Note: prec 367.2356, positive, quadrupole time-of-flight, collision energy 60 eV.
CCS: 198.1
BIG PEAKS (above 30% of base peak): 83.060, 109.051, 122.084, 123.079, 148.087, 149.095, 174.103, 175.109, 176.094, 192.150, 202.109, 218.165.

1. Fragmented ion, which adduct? [M+H]+
2. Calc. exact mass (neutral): 366.2280
3. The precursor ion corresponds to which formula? C19H27N8+
4. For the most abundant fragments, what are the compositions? 218.165 C13H20N3+; 202.109 C10H12N5+; 192.150 C11H18N3+; 175.109 C10H13N3+; 174.103 C10H12N3+; 149.095 C8H11N3+; 148.087 C8H10N3+; 123.079 C6H9N3+
5. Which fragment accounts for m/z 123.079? C6H9N3+
6. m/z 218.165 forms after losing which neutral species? C6H7N5
7. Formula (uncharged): C19H26N8
8. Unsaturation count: 11
9. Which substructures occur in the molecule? aniline nitrogen; piperazine; pyrimidine
10. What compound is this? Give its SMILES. CCCCc1nc(C)cc(N2CCN(c3cc(C)nc4ncnn34)CC2)n1
11. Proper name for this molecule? 2-butyl-4-methyl-6-(4-{5-methyl-[1,2,4]triazolo[1,5-a]pyrimidin-7-yl}piperazin-1-yl)pyrimidine
